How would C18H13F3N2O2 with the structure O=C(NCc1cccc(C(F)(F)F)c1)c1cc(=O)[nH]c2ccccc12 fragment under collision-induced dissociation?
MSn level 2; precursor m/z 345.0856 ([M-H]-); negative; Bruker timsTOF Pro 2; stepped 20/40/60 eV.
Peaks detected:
345.086 (rel. 93.8) C18H12F3N2O2-, 200.033 (rel. 12.6) C9H5F3NO-, 172.039 (rel. 5.9) C8H5F3N-, 145.027 (rel. 3.0) C7H4F3-, 144.046 (rel. 100.0) C9H6NO-, 116.051 (rel. 30.8)
Ion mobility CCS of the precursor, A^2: 179.6
